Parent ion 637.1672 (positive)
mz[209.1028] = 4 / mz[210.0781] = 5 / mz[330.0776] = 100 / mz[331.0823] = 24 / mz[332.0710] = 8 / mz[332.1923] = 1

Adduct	[2M+Na]+
Formula	C15H15ClFN3O
Instrument	Bruker timsTOF Pro 2
Collision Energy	60 eV
Ccs	255.2
